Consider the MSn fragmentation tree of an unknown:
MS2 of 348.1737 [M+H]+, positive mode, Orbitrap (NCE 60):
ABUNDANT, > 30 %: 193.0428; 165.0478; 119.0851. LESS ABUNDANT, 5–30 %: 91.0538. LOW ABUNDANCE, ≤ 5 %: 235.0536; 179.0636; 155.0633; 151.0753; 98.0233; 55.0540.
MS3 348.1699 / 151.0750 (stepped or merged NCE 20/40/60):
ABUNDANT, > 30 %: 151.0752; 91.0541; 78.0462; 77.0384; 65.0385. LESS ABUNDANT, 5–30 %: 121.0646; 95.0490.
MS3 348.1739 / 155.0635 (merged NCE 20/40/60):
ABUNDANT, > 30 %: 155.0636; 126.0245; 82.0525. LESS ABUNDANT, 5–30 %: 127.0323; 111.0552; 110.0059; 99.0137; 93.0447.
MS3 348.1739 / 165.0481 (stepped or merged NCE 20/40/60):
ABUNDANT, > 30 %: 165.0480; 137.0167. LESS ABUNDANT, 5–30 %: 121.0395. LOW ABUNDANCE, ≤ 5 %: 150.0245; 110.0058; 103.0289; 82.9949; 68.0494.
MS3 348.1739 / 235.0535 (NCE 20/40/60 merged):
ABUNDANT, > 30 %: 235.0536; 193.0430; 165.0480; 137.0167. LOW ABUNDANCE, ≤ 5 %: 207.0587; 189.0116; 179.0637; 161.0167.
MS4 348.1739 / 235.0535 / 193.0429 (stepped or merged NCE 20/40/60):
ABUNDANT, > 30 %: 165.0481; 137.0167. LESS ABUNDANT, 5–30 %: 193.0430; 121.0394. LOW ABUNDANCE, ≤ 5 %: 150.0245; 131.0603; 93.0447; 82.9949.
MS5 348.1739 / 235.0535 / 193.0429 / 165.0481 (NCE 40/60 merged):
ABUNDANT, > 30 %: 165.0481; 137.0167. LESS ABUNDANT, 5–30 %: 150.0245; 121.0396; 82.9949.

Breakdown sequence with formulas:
C18H26N3O2S+, minus C9H15N3S gives C9H11O2+
C18H26N3O2S+, minus C11H15NO2 gives C7H11N2S+
C18H26N3O2S+, minus C10H17NO2 gives C8H9N2S+
C18H26N3O2S+, minus C7H15N gives C11H11N2O2S+, minus C2H2O gives C9H9N2OS+, minus CO gives C8H9N2S+
1. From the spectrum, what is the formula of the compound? C18H25N3O2S
2. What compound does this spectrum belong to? N-CYCLOHEPTYL-2-{1-ETHYL-2-OXO-1H,2H,3H-PYRIDO[2,3-B][1,4]THIAZIN-3-YL}ACETAMIDE
3. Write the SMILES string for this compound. CCN1C(=O)C(CC(=O)NC2CCCCCC2)Sc2ncccc21
